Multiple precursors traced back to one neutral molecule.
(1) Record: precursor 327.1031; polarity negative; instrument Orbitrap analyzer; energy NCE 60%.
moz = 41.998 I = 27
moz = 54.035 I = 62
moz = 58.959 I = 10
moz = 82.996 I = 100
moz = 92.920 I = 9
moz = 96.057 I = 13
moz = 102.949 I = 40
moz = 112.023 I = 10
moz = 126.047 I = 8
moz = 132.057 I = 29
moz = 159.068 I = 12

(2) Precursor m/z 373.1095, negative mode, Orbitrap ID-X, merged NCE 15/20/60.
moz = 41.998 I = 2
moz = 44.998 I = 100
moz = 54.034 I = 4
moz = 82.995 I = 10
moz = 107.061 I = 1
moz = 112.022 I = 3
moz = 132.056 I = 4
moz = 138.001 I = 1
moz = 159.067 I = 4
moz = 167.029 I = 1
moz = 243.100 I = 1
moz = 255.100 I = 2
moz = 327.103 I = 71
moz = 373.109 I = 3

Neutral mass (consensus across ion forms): 328.1104 from 327.1031 as [M-H]-, 328.1113 from 373.1095 as [M+HCOO]-
{"formula": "C15H16N6OS", "fragments": "from the [M-H]- precursor, 159.068 C8H7N4-, 112.023 C5H6NS-, 82.996 C4H3S-, 41.998 CNO-", "smiles": "Cn1nc(-c2cnccn2)cc1CNC(=O)NCc1cccs1"}
